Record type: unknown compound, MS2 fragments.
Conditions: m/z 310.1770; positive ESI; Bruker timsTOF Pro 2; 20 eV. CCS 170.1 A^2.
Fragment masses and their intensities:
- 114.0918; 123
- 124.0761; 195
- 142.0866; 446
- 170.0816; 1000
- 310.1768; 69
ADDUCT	[M+H]+
FORMULA	C15H23N3O4
SMILES	CCCc1ncc(CNC(=O)CN2CCCCC(O)C2=O)o1
